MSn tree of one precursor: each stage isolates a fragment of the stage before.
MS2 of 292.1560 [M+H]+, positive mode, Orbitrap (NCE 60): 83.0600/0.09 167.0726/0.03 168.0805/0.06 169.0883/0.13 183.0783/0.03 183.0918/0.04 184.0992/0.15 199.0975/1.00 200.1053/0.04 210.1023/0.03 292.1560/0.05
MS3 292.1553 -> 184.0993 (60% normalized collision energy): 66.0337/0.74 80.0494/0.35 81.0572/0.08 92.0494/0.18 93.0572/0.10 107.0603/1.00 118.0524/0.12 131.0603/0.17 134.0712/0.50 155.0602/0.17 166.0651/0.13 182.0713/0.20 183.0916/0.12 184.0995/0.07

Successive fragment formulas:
C17H18N5+ -(C5H6N3)-> C12H12N2+
Question: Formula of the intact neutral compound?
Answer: C17H17N5
Question: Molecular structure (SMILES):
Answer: Cc1cc(N)nc(Nc2ccc(Nc3ccccc3)cc2)n1
